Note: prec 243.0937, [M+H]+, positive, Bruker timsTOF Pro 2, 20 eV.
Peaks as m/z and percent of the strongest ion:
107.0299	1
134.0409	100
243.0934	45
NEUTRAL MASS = 242.0855
PRECURSOR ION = C14H12FN2O+
FRAGMENTS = 134.0409 C8H5FN+
FORMULA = C14H11FN2O
RDBE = 10
GROUPS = nitrile, benzene ring, pyridine, aryl fluoride
SMILES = Cc1ccn(Cc2ccc(C#N)cc2F)c(=O)c1
NAME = 3-fluoro-4-[(4-methyl-2-oxo-1,2-dihydropyridin-1-yl)methyl]benzonitrile
